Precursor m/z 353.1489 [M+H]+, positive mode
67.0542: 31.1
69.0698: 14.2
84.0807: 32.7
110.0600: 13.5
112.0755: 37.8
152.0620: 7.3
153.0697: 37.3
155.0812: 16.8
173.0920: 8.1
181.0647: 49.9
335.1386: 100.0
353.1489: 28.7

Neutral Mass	352.1423
Formula	C20H20N2O4
Neutral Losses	H2O (water) to 335.1386
Smiles	NC(=O)C1CCN(C(=O)c2ccccc2-c2ccccc2C(=O)O)CC1
Instrument	Orbitrap ID-X
Collision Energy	stepped or merged NCE 15/20/60
